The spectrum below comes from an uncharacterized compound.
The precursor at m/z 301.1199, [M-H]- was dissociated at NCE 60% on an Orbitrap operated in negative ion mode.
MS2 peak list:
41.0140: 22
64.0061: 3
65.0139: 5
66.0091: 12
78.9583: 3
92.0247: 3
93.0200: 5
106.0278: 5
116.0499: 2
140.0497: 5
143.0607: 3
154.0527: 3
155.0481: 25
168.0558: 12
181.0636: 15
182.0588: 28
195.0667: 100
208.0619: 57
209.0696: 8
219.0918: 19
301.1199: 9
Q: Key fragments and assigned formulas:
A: 209.0696 C11H7N5-, 208.0619 C11H6N5-, 195.0667 C11H7N4-
Q: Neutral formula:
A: C17H14N6
Q: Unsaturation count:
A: 14
Q: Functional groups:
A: benzene ring; pyridine; pyrimidine
Q: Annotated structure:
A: c1ccc(-c2cc(NCc3cccnc3)n3ncnc3n2)cc1
